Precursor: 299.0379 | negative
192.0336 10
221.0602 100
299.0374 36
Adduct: [M-H]-
Formula: C11H13ClN4O2S
Fragments: 221.0602 C10H10ClN4-, 192.0336 C9H7ClN3-
Rdbe: 7
Smiles: CS(=O)(=O)NCCc1nc(-c2ccc(Cl)cc2)n[nH]1
Instrument: Bruker timsTOF Pro 2
Collision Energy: 20 eV
Ccs: 165.8
